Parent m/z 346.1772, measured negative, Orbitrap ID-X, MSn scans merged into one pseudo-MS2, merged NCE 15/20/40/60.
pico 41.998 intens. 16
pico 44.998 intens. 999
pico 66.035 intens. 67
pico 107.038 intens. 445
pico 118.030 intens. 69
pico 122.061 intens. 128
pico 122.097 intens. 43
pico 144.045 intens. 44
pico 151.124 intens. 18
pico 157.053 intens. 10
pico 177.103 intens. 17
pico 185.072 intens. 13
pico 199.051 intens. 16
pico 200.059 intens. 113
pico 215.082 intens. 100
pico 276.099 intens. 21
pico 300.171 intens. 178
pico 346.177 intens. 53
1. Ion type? [M+HCOO]-
2. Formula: C17H23N3O2
3. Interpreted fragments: 300.171 C17H22N3O2-, 215.082 C12H11N2O2-, 200.059 C11H8N2O2-, 122.061 C7H8NO-, 107.038 C6H5NO-
4. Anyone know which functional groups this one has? methoxy, tertiary amine, urea, benzene ring, piperidine, alkyne
5. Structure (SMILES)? COc1ccc(NC(=O)NCC#CCN2CCCCC2)cc1
